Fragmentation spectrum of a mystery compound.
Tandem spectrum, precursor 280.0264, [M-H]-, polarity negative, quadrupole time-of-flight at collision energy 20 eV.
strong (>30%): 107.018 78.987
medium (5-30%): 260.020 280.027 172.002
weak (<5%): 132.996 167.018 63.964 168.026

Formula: C10H10F3NO3S
Smiles: CCS(=O)(=O)CC(=O)Nc1ccc(F)c(F)c1F
